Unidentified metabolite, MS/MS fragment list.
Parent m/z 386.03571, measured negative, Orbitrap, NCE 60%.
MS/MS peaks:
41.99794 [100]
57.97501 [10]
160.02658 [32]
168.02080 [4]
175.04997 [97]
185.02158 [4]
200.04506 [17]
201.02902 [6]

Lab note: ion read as [M-H]-, so M = 386.03571 + 1.0073 = 387.0430 Da.
formula_candidates=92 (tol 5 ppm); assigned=C18H14ClN3O3S; error=-3.8 ppm; rdbe=13
Formulas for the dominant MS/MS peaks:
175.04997 C9H7N2O2-, loss of C9H6ClNOS
160.02658 C8H4N2O2-, loss of C10H9ClNOS
57.97501 CNS-, loss of C17H13ClN2O3
41.99794 CNO-, loss of C17H13ClN2O2S; cyanate
Substructures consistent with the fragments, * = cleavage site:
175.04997 *Nc1ccc2c(c1)C(=O)N(C)C2=O
160.02658 *Nc1ccc2c(c1)C(=O)N(*)C2=O
In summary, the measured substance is Cc1ccc(C(=O)NC(=S)Nc2ccc3c(c2)C(=O)N(C)C3=O)cc1Cl, of composition C18H14ClN3O3S.
